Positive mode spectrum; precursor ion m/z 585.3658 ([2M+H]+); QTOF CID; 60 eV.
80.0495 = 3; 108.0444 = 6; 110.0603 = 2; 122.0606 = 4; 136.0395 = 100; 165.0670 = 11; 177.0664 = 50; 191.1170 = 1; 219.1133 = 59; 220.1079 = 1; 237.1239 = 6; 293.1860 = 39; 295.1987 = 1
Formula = C16H24N2O3
Fragments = 293.1860 C16H25N2O3+; 237.1239 C12H17N2O3+; 219.1133 C12H15N2O2+; 177.0664 C9H9N2O2+; 165.0670 C8H9N2O2+; 136.0395 C7H6NO2+; 122.0606 C7H8NO+; 108.0444 C6H6NO+
Rdbe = 6
Smiles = c1cc(C(=O)N2CCC(OCC(C)C)CC2)cc(=O)n1C
